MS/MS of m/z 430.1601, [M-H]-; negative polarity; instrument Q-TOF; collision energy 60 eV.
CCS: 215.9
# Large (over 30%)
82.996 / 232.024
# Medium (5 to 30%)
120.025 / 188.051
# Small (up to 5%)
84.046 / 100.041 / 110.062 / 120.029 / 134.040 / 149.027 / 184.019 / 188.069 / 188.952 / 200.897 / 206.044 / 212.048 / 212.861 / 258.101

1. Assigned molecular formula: C22H26FN3O3S
2. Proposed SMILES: O=C(CN1CCN(C(=O)C2CCCO2)CC1)NC(c1ccc(F)cc1)c1cccs1
